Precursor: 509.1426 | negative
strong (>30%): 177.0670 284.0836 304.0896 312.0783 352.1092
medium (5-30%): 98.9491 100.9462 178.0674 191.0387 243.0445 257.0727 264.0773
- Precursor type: [M-H]-
- Formula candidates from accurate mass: C26H33Cl2O4P (+1.0 ppm), C16H31Cl2F2N6O4P (+1.8 ppm), C20H34ClF3O5S2 (+2.1 ppm), C26H21F3N4O4 (-3.2 ppm), C23H24F6O6 (+4.3 ppm); 239 CHNOPSFCl formulas within 5 ppm
- Elemental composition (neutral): C26H21F3N4O4
- Proposed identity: Altiratinib
- Propose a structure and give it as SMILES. O(c1ccnc(NC(=O)C2CC2)c1)c1cc(F)c(NC(=O)C2(C(=O)Nc3ccc(F)cc3)CC2)cc1F
- Which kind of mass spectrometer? Orbitrap ID-X
- Which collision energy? NCE 45%
